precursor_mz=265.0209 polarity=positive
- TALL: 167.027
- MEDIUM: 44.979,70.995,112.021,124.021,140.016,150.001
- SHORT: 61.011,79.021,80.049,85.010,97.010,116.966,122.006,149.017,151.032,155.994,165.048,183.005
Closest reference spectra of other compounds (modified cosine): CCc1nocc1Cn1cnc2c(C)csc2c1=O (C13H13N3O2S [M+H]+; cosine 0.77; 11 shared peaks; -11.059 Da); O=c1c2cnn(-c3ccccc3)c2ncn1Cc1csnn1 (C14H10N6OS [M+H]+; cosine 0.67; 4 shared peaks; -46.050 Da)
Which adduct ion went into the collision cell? [M+H]+
What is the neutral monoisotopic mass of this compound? 264.0140
Elemental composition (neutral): C10H8N4OS2
Major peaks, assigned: 167.027 C7H7N2OS+; 151.032 C7H7N2S+; 150.001 C7H4NOS+; 149.017 C7H5N2S+
Structural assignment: Cc1csc2c(=O)n(Cc3csnn3)cnc12
MS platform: Orbitrap ID-X
CE: 60% (normalized)
